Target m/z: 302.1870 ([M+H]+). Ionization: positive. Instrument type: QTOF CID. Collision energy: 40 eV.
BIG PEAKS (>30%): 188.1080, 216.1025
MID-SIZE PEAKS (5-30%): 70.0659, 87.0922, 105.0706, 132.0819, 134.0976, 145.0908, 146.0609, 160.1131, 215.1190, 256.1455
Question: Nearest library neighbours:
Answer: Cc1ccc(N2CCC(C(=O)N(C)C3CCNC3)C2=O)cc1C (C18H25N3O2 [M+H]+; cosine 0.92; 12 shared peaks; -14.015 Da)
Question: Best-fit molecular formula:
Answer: C17H23N3O2
Question: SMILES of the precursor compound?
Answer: O=C1C(C(=O)N2CCC(N)C2)CCN1c1ccc(C)c(C)c1
